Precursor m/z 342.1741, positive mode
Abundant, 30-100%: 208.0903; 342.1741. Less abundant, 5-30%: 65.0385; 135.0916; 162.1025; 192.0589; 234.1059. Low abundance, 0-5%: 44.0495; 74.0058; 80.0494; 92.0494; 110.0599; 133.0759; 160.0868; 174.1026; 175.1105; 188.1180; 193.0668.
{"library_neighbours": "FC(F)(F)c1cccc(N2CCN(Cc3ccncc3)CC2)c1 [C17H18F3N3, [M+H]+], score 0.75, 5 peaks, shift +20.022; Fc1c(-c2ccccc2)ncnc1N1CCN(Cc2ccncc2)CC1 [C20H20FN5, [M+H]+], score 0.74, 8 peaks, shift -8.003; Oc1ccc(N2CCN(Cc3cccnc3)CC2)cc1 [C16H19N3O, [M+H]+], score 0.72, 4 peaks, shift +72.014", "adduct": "[M+H]+", "candidate_formulas": "C17H25ClFN3O (-0.6 ppm), C18H23N5S (-1.7 ppm), C15H29F2NOS2 (+2.8 ppm), C14H26ClF2N3O2 (-3.9 ppm); 16 CHNOPSFCl formulas within 5 ppm", "formula": "C18H23N5S", "precursor_ion": "C18H24N5S+", "fragments": "234.1059 C12H16N3S+, 208.0903 C10H14N3S+, 192.0589 C9H10N3S+, 162.1025 C9H12N3+, 135.0916 C8H11N2+, 92.0494 C6H6N+, 65.0385 C5H5+, 44.0495 C2H6N+", "smiles": "C1CC1c1cc(N2CCN(Cc3ccccn3)CC2)nc(SC)n1", "instrument": "Orbitrap ID-X, MSn scans merged into one pseudo-MS2", "collision_energy": "merged NCE 20/40/45/60"}
